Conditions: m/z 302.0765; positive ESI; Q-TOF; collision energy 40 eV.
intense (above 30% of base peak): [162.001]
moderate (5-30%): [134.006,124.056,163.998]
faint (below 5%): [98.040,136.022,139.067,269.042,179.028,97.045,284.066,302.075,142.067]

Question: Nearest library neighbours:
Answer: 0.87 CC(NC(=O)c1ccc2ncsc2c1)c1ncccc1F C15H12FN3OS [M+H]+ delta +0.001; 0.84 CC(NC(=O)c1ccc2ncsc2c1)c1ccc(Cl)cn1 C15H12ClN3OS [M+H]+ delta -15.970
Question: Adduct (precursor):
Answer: [M+H]+
Question: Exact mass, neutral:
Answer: 301.0685
Question: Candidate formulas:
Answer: C17H16ClNS (+0.1 ppm), C7H14ClF2N7S (+1.4 ppm), C15H12FN3OS (+2.4 ppm), C10H18F2NO3PS (-6.9 ppm), C9H17ClFN3O3S (+9.6 ppm); 48 CHNOPSFCl formulas within 10 ppm
Question: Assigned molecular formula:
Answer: C15H12FN3OS
Question: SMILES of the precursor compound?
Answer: n1csc2cc(C(=O)NC(C)c3cncc(F)c3)ccc12
